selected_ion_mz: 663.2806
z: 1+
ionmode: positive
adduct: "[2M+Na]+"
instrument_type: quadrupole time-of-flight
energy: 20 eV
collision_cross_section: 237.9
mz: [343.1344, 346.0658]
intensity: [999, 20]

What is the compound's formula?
C16H18F2N4O
